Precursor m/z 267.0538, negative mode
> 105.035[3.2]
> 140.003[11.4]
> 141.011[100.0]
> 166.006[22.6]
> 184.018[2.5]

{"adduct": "[M-H]-", "formula": "C12H13ClN2O3", "rdbe": "7", "smiles": "Cc1cc(O)c(Cl)cc1C(=O)NC1(C(N)=O)CC1", "name": "N-(1-carbamoylcyclopropyl)-5-chloro-4-hydroxy-2-methylbenzamide", "instrument": "Bruker timsTOF Pro 2", "collision_energy": "40 eV", "ccs": "162.3"}
